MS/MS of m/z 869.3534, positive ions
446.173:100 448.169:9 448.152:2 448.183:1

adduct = [2M+Na]+
formula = C20H29N3O5S
instrument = Bruker timsTOF Pro 2
collision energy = 40 eV
ccs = 282.2
